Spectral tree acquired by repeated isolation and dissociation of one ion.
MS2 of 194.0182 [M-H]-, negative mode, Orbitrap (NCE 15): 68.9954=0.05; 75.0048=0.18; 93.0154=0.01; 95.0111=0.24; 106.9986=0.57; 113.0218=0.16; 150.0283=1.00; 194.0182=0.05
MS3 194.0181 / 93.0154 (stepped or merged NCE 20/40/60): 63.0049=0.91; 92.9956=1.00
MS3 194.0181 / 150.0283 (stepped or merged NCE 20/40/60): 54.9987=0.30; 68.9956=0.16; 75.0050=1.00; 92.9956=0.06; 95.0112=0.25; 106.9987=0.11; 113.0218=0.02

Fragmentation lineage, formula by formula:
C5H3F3N3O2-, minus CO2 gives C4H3F3N3-
1. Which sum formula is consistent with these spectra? C5H4F3N3O2
2. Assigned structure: Cn1nnc(C(=O)O)c1C(F)(F)F
